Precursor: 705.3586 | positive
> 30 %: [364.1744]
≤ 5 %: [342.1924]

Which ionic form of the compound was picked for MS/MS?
[2M+Na]+
Calc. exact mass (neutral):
341.1852
MolecularFormula:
C18H23N5O2
Parent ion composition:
C36H46N10NaO4+
Instrument:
Bruker timsTOF Pro 2
Which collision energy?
40 eV
CCS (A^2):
261.7
